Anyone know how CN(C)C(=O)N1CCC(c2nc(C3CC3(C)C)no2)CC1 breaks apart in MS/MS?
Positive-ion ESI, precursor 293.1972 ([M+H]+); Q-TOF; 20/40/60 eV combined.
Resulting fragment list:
strong (>30%): 72.0447 137.0715 248.1402 293.1979
medium (5-30%): 67.0545 84.0811 94.0653 110.0603 111.0922 112.0761 138.0552 155.0818 220.1450
weak (<5%): 65.0389 82.0653 92.0500 109.0762 120.0448 203.1179
CCS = 168.3
